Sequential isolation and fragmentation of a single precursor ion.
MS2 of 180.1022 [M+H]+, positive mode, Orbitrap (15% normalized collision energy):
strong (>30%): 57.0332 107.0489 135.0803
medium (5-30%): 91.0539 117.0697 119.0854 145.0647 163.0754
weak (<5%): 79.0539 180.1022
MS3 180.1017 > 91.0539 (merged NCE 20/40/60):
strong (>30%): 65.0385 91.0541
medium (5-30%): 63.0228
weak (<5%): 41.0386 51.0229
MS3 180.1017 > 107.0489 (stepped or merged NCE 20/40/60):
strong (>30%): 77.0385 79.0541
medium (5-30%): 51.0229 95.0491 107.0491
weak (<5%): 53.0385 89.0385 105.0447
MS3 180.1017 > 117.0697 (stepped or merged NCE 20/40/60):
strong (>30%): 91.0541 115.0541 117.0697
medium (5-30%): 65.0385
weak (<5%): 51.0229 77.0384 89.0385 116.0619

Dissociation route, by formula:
C10H14NO2+ -(C3H7NO2)-> C7H7+
C10H14NO2+ -(C3H7NO)-> C7H7O+
C10H14NO2+ -(CH5NO2)-> C9H9+
FORMULA: C10H13NO2
CLASS: Organic acids and derivatives > Carboxylic acids and derivatives
SMILES: CCC(N)(C(=O)O)c1ccccc1
NAME: 2-amino-2-phenylbutanoic acid
